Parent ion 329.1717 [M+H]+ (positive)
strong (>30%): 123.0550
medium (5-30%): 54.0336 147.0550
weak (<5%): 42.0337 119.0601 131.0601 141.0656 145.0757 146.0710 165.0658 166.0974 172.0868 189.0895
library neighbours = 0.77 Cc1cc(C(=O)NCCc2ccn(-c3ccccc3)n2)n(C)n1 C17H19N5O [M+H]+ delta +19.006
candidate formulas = C13H24ClF3N4 (+0.8 ppm), C16H20N6O2 (-1.1 ppm), C11H20F4N6O (+2.9 ppm), C11H23F3N6S (-3.9 ppm), C13H21FN6O3 (-4.6 ppm); 19 CHNOPSFCl formulas within 5 ppm
formula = C16H20N6O2
fragments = 172.0868 C10H10N3+; 147.0550 C8H7N2O+; 123.0550 C6H7N2O+; 54.0336 C3H4N+
groups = amide; pyridine; piperazine; pyrazole
smiles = Cc1cc(C(=O)N2CCN(c3ncccc3C(N)=O)CC2)n(C)n1
instrument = Orbitrap ID-X
collision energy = 60% (normalized)
